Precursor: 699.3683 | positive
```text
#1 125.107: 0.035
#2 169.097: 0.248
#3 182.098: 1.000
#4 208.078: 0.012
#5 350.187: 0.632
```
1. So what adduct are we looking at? [2M+H]+
2. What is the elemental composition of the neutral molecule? C18H24FN3O3
3. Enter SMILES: CC(=O)N1CCC(NC(=O)N2CCOC(c3ccccc3F)C2)CC1
4. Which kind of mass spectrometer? Bruker timsTOF Pro 2
5. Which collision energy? 40 eV
6. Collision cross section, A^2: 259.6
